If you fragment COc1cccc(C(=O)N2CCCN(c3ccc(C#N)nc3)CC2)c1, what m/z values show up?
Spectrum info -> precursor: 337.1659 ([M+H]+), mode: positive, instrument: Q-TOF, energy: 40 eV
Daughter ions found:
minor, 0-5%: 92.027
moderate, 5-30%: 77.039
major, 30-100%: 135.045	107.050
